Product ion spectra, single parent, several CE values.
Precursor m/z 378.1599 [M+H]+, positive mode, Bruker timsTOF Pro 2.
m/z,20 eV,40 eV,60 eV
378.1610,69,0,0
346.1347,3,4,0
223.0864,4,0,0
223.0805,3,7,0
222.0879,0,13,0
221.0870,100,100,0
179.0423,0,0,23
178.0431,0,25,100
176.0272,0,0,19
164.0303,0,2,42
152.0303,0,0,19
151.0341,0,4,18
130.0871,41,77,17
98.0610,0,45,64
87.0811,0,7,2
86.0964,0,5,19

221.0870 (C10H13N4S+) dominates at low energy and 178.0431 (C8H8N3S+) at high energy.
fragments: 221.0870 C10H13N4S+; 178.0431 C8H8N3S+; 176.0272 C8H6N3S+; 164.0303 C7H6N3S+; 152.0303 C6H6N3S+; 130.0871 C6H12NO2+; 98.0610 C5H8NO+; 86.0964 C5H12N+
formula: C17H23N5O3S
smiles: COC(=O)NC(C(=O)N1CCN(c2nc3cccnc3s2)CC1)C(C)C
name: methyl N-[(2S)-3-methyl-1-oxo-1-(4-{[1,3]thiazolo[5,4-b]pyridin-2-yl}piperazin-1-yl)butan-2-yl]carbamate
